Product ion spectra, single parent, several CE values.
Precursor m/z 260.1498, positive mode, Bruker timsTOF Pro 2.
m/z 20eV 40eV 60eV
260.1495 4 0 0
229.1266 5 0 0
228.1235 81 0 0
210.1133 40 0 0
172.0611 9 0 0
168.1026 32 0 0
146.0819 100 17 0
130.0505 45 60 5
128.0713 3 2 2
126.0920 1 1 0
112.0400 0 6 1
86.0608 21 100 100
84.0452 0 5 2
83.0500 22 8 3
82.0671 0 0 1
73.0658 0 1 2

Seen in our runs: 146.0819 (C6H12NO3+) tops the low-energy scan, 86.0608 (C4H8NO+) tops the high-energy scan.
Adduct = [M+H]+
Formula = C12H21NO5
Smiles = C(C(=O)O)C1COCCN1C(=O)CC(C)(C)OC
